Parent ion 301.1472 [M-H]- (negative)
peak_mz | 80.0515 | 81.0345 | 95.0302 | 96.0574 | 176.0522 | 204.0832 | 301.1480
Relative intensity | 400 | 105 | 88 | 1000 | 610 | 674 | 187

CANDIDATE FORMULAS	C16H19FN4O (+0.6 ppm), C12H24F2O6 (+1.3 ppm), C9H16F2N10 (+5.7 ppm), C13H25F3O2S (+5.8 ppm); 25 CHNOPSFCl formulas within 10 ppm
FORMULA	C16H19FN4O
FRAGMENTS	204.0832 C12H11FNO-, 176.0522 C10H7FNO-, 95.0302 C6H4F-
SMILES	Cn1cc(NC(=O)NC(c2ccc(F)cc2)C2CCC2)cn1
INSTRUMENT	Bruker timsTOF Pro 2
COLLISION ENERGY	20/40/60 eV combined
CCS	179.0
